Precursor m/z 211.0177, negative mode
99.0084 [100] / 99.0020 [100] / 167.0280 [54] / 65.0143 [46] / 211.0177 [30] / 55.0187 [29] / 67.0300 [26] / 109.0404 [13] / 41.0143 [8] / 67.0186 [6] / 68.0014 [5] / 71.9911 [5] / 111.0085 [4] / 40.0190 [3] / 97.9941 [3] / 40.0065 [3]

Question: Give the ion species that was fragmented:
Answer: [M-H]-
Question: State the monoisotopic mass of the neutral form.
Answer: 212.0256
Question: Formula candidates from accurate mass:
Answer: C6H10FO5P (-0.1 ppm), C11H4F4 (+0.3 ppm), C6H10F2N2S2 (-1.7 ppm), C8H8N2O3S (-2.8 ppm), C10H9ClO3 (+4.5 ppm); 8 CHNOPSFCl formulas within 5 ppm
Question: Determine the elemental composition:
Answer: C8H8N2O3S
Question: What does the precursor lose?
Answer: CO2 (carbon dioxide) to 167.0280
Question: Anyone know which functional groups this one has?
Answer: carboxylic acid, lactam, thiazole
Question: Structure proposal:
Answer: s1ccnc1N1CC(C(=O)O)CC1=O
Question: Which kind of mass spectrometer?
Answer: Orbitrap ID-X, MSn scans merged into one pseudo-MS2
Question: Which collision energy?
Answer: stepped or merged NCE 20/30/40/60
